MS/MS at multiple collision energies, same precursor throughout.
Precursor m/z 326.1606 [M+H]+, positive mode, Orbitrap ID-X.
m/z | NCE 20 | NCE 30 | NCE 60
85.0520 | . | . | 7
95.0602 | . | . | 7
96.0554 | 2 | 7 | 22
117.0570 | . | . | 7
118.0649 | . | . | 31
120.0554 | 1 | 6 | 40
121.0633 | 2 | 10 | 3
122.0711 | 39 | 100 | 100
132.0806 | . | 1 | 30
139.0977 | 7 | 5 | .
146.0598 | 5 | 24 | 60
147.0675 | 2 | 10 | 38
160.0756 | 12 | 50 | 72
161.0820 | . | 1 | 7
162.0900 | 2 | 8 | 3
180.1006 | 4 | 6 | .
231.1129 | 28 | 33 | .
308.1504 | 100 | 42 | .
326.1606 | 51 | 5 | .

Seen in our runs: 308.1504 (C17H18N5O+) tops the low-energy scan, 122.0711 (C6H8N3+) tops the high-energy scan.
{"fragments": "308.1504 C17H18N5O+, 231.1129 C13H15N2O2+, 160.0756 C10H10NO+, 146.0598 C9H8NO+, 132.0806 C9H10N+, 122.0711 C6H8N3+, 120.0554 C6H6N3+, 118.0649 C8H8N+", "formula": "C17H19N5O2", "smiles": "Cn1ccc2c(OCC(=O)NCCNc3ncccn3)cccc21"}
